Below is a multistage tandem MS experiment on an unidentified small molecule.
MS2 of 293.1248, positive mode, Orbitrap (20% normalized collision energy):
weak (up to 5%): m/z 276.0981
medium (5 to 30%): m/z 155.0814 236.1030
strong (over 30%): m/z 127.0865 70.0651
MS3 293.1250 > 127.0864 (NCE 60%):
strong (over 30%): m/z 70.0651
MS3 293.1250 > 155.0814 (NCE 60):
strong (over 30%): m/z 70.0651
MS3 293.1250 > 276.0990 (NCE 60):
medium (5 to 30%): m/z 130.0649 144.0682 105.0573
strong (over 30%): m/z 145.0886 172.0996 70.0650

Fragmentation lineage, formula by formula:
C13H17N4O4+ -(C7H6N2O3)-> C6H11N2O+
C13H17N4O4+ -(C6H6N2O2)-> C7H11N2O2+
C13H17N4O4+ -(H3N)-> C13H14N3O4+
{"adduct": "[M+H]+", "formula": "C13H16N4O4", "smiles": "C(=O)(Nc1ccc([N+](=O)[O-])cc1)C1CCCN1C(=O)CN", "name": "Glycyl-N-(4-nitrophenyl)-L-prolinamide"}
